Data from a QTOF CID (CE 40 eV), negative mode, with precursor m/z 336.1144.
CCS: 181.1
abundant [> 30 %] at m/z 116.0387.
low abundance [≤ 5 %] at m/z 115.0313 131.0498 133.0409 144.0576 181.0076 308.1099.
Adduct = [M-H]-
Neutral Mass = 337.1209
Formula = C14H19N5O3S
Precursor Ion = C14H18N5O3S-
Smiles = CC1CC(CNS(=O)(=O)c2cccc(-n3cnnn3)c2)CCO1
